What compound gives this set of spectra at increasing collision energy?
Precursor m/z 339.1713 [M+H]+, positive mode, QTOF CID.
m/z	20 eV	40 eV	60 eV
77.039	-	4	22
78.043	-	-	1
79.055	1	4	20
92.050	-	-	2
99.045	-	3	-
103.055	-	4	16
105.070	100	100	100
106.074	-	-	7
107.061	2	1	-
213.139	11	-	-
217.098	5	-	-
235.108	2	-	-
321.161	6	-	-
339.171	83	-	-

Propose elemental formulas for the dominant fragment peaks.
213.139 C14H17N2+; 105.070 C8H9+; 103.055 C8H7+; 79.055 C6H7+; 77.039 C6H5+
Predicted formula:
C20H22N2O3
Canonical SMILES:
Cc1ccccc1CN(Cc1ccccn1)C(=O)C1CC(C(=O)O)C1
